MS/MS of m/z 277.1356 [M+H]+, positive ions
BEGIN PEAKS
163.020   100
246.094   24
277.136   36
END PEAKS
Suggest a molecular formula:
C15H17FN2O2
What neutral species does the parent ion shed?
CH5N (methylamine) to 246.094
Candidate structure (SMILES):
o1ccc2c(C(=O)N3CCC(NC)CC3)ccc(F)c12
Instrument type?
Bruker timsTOF Pro 2
Which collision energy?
20 eV
Collision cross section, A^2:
161.7
